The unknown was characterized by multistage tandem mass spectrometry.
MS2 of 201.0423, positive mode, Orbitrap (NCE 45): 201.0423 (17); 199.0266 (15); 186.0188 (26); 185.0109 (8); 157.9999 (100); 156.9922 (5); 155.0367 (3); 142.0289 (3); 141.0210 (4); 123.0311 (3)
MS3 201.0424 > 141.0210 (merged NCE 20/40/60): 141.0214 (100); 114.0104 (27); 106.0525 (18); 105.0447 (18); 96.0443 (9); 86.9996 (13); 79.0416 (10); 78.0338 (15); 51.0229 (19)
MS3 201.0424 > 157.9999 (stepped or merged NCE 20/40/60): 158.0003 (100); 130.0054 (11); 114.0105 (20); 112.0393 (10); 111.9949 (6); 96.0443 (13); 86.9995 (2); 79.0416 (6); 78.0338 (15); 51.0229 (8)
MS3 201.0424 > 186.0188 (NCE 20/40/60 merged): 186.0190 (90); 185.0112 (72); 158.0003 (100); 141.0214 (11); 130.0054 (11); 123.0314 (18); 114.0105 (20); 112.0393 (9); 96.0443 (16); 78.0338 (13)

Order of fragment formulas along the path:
C8H10ClN2O2+ -(C2H4O2)-> C6H6ClN2+
C8H10ClN2O2+ -(C2H5N)-> C6H5ClNO2+
C8H10ClN2O2+ -(CH3)-> C7H7ClN2O2+
Q: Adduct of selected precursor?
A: [M+H]+
Q: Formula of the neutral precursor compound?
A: C8H9ClN2O2
Q: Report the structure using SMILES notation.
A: c1c(C(=O)O)cnc(N(C)C)c1Cl
